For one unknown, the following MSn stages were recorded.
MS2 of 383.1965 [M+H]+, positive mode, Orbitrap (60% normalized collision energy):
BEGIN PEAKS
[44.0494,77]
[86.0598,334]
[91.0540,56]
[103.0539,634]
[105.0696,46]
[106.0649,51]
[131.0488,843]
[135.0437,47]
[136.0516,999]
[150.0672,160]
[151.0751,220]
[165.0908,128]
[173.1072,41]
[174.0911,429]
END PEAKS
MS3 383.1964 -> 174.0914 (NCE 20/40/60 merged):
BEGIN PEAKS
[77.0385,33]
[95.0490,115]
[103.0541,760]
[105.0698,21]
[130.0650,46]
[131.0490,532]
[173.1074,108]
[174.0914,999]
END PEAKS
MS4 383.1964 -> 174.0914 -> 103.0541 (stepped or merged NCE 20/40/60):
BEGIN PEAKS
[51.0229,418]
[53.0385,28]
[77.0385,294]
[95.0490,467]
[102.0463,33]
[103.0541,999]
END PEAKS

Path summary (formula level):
C22H27N2O4+ -(C11H15NO3)-> C11H12NO+ -(C3H5NO)-> C8H7+
FORMULA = C22H26N2O4
SMILES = COc1cccc(CCC(=O)N2CCNC(=O)CC2c2ccccc2)c1OC
